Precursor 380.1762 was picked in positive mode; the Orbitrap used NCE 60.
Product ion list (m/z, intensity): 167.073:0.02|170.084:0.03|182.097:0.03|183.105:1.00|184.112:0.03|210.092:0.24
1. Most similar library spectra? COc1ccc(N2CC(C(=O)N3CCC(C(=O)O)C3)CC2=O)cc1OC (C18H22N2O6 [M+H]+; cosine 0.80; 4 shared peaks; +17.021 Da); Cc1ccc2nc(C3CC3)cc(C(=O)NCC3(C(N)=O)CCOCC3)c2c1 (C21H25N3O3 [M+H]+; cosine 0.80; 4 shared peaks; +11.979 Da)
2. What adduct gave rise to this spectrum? [M+H]+
3. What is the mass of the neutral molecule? 379.1685
4. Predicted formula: C25H21N3O
5. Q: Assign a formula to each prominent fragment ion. 210.092 C14H12NO+; 184.112 C13H14N+; 183.105 C13H13N+; 182.097 C13H12N+
6. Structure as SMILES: Cc1cc(-c2ccc(CC(=O)Nc3ccc(-c4cccnc4)cc3)cc2)ccn1
7. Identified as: Wnt-C59
